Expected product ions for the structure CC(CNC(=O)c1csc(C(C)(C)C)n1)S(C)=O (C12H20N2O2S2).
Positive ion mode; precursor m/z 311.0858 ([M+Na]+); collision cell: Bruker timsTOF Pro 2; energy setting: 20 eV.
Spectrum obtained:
311.087	850	C12H20N2NaO2S2+
249.087	84
248.094	527	C11H17N2NaOS+
247.088	999	C11H16N2NaOS+
206.049	27	C8H11N2NaOS+
CCS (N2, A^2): 178.4
